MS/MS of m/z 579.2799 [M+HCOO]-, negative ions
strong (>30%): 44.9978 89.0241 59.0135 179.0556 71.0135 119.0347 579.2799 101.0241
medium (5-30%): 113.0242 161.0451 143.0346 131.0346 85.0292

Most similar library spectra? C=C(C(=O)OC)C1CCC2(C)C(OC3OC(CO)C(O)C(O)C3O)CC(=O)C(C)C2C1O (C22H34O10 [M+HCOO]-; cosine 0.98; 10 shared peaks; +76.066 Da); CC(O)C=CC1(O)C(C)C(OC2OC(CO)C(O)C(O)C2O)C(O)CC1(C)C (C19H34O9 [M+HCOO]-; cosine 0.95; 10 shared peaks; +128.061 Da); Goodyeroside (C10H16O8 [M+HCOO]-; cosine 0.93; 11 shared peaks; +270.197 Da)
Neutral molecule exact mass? 534.2829
Formulas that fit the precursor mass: C29H42O9 (-2.2 ppm), C26H42F3N2O4P (-3.2 ppm), C30H46O4S2 (-3.8 ppm); 133 CHNOPSFCl formulas within 5 ppm
Which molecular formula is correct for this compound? C29H42O9
Which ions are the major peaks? 179.0556 C6H11O6-, 89.0241 C3H5O3-, 71.0135 C3H3O2-, 59.0135 C2H3O2-, 44.9978 CHO2-
Rings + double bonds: 9
Compound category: Lipids and lipid-like molecules > Steroids and steroid derivatives > Steroidal glycosides
Substructures: lactone; alcohol; glycoside; steroid-type tetracycle
Propose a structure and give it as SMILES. CC12CCC(OC3OC(CO)C(O)C(O)C3O)CC1=CCC1C2CCC2(C)C(C3=CC(=O)OC3)CCC12O
Instrument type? Orbitrap ID-X
CE: NCE 20/30/60 merged
